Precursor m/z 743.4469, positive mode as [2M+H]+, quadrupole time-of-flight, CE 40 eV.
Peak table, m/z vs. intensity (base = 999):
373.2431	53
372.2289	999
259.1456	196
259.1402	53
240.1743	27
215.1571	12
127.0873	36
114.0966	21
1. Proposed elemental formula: C21H29N3O3
2. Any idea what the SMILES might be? O=C(CCc1ccccc1)N1CCC(NC(=O)N2CCC3(COC3)C2)CC1
